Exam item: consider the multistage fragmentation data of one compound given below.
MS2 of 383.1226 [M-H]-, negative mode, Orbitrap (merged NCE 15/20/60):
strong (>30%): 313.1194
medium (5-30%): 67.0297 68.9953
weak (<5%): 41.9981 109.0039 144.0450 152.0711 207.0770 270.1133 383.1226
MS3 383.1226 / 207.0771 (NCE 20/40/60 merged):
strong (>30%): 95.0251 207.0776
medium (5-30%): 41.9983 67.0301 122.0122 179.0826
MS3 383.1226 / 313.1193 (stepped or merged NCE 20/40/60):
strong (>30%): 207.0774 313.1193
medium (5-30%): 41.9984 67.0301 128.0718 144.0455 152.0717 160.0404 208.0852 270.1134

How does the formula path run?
C18H18F3N2O4-, minus C8H7F3O gives C10H11N2O3-
C18H18F3N2O4-, minus CHF3 gives C17H17N2O4-
Question: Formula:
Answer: C18H19F3N2O4
Question: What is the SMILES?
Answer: O=C(NCC(O)(c1ccccc1)C(F)(F)F)c1coc(C2CCOCC2)n1
